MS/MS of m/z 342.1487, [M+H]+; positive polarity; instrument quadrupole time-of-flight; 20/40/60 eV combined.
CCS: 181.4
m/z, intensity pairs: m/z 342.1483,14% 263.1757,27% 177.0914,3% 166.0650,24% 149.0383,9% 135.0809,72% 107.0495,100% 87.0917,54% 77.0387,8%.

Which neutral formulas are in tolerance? C13H17F2N7O2 (+0.7 ppm), C14H21FN5O2P (-0.8 ppm), C15H23N3O4S (+1.5 ppm), C16H16FN7O (+4.1 ppm), C11H25ClN5O3P (+9.0 ppm); 53 CHNOPSFCl formulas within 10 ppm
Composition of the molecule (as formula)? C15H23N3O4S
Calculated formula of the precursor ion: C15H24N3O4S+
Annotated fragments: 263.1757 C15H23N2O2+, 135.0809 C9H11O+, 107.0495 C7H7O+, 87.0917 C4H11N2+, 77.0387 C6H5+
Loss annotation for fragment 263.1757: HNO2S
Diagnostic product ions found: 107.0495 = hydroxybenzyl; 77.0387 = phenyl
What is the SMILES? N1(S(N)(=O)=O)CCN(C(=O)CCc2ccc(OCC)cc2)CC1
